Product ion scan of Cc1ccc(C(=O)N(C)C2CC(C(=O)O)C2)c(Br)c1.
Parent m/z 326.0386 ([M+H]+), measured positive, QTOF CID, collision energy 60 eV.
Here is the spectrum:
large (above 30% of base peak): 89.0388 [C7H5+], 90.0468 [C7H6+], 168.9650 [C7H6Br+]
medium (5-30%): 196.9589 [C8H6BrO+]
